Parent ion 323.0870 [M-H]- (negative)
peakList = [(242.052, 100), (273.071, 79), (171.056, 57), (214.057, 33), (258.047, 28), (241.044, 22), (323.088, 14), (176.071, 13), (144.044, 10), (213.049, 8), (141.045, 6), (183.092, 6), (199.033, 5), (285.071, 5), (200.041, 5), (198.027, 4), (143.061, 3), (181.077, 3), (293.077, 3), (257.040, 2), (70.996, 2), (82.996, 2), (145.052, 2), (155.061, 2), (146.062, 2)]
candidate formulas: C15H17FN2O3S (-0.4 ppm), C13H19F2O5P (+1.4 ppm), C12H21ClF4OS (+1.5 ppm), C20H14F2O2 (-5.9 ppm); 73 CHNOPSFCl formulas within 10 ppm
formula: C15H17FN2O3S
smiles: COC(C)(C(=O)Nc1nc(CCO)cs1)c1ccccc1F
instrument: Bruker timsTOF Pro 2
collision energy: 20/40/60 eV combined
ccs: 176.4
